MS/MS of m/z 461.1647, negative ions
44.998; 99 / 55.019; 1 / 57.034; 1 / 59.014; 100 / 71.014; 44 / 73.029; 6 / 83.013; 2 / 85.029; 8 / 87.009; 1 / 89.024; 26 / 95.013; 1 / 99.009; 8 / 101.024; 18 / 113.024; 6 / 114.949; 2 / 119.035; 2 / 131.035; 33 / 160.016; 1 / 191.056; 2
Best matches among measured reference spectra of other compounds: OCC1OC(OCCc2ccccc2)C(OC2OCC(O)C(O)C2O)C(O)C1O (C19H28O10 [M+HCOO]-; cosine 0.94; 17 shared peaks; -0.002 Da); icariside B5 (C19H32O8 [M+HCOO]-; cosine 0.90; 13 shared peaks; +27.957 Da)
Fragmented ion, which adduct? [M+HCOO]-
Exact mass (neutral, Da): 416.1682
From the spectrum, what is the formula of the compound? C19H28O10
Identify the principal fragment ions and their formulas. 71.014 C3H3O2-; 59.014 C2H3O2-; 44.998 CHO2-
Equivalents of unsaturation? 6
Assign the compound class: Carbohydrates and carbohydrate conjugates
Predicted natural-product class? Shikimates and Phenylpropanoids; Phenylethanoids (C6-C2)
2D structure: OC1COC(OCC2OC(OCCc3ccccc3)C(O)C(O)C2O)C(O)C1O
Any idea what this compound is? 2-Phenylethyl beta-primeveroside
MS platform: Orbitrap ID-X
Which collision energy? NCE 60
